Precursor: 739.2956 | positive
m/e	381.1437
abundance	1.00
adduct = [2M+Na]+
formula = C19H22N2O5
instrument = Bruker timsTOF Pro 2
collision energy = 40 eV
ccs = 255.9
